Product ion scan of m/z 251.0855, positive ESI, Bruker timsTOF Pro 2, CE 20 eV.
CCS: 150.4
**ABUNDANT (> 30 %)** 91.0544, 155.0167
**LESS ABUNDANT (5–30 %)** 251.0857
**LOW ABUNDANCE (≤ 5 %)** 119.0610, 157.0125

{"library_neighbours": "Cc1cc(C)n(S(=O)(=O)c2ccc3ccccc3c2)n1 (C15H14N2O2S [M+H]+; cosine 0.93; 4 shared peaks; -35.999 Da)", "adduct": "[M+H-CH3OH]+", "formula": "C13H18N2O3S", "fragments": "155.0167 C7H7O2S+, 91.0544 C7H7+", "smiles": "COCCN(CCC#N)S(=O)(=O)c1ccc(C)cc1"}
